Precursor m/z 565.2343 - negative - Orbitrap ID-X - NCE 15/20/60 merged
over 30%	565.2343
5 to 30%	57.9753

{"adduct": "[M+Cl]-", "neutral_mass": "530.2655", "formula": "C30H30N10"}
